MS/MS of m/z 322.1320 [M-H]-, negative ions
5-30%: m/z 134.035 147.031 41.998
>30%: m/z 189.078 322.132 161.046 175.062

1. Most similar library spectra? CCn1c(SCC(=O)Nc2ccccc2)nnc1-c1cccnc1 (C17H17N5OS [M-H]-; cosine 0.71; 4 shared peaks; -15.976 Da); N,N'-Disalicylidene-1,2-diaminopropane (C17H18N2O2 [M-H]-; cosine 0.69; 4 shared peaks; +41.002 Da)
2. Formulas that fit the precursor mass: C11H22ClF4N3O (+1.6 ppm), C17H17N5O2 (+3.3 ppm), C9H18F5N5O2 (+3.7 ppm), C11H19F2N5O4 (-3.8 ppm), C17H25NOS2 (+4.7 ppm); 17 CHNOPSFCl formulas within 5 ppm
3. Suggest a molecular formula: C17H17N5O2
4. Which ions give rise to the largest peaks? 189.078 C9H9N4O-, 175.062 C8H7N4O-, 161.046 C7H5N4O-
5. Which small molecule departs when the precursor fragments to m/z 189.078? C8H7NO
6. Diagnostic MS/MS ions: 41.998 = cyanate
7. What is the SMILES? O=C(Cn1cnc2nc3n(c2c1=O)CCC3)NCc1ccccc1
8. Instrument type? Orbitrap ID-X
9. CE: NCE 20/30/60 merged
